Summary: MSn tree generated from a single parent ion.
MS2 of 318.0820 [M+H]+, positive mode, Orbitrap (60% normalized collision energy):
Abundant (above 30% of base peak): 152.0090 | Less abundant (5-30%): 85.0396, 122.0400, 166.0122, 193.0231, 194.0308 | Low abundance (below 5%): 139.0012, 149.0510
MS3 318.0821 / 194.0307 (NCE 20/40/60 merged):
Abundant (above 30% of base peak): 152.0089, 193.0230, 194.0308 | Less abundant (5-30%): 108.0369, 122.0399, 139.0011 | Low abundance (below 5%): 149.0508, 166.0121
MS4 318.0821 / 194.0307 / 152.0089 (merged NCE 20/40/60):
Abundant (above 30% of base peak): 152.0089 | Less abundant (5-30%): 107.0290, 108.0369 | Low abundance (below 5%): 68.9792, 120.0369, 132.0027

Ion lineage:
C14H13FN5OS+, minus C5H6N3O gives C9H7FN2S+, minus CH2N2 gives C8H5FS+
formula: C14H12FN5OS
name: N-[4-(4-Fluoro-phenyl)-3H-thiazol-2-ylidene]-N'-[1-(4-methyl-furazan-3-yl)-ethylidene]-hydrazine
smiles: CC(=NNc1nc(-c2ccc(F)cc2)cs1)c1nonc1C
